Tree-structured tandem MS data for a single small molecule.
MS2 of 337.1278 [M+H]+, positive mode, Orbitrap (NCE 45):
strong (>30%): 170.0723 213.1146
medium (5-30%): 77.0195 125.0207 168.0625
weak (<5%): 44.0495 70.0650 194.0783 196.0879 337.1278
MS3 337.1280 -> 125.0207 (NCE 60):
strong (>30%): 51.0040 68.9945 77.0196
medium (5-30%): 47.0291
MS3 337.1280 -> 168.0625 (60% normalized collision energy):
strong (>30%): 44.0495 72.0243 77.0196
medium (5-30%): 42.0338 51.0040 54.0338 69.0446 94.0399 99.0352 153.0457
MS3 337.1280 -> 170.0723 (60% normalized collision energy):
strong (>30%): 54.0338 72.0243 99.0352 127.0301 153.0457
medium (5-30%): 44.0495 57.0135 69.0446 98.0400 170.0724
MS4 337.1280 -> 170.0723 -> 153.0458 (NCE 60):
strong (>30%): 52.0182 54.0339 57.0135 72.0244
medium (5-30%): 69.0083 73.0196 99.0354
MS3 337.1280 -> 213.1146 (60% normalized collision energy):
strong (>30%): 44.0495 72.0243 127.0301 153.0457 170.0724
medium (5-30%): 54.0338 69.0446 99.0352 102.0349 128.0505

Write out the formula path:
C13H17F4N4O2+ -(C9H13FN4O)-> C4H4F3O+
C13H17F4N4O2+ -(C7H8FN3O)-> C6H9F3NO+
C13H17F4N4O2+ -(C6H8F3NO)-> C7H9FN3O+ -(H3N)-> C7H6FN2O+
C13H17F4N4O2+ -(C4H3F3O)-> C9H14FN4O+
1. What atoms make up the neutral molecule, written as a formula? C13H16F4N4O2
2. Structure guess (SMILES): Cc1nc(N2CCN(C(=O)CCC(F)(F)F)CC2)[nH]c(=O)c1F
3. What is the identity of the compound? 5-fluoro-6-methyl-2-[4-(4,4,4-trifluorobutanoyl)piperazin-1-yl]-3,4-dihydropyrimidin-4-one
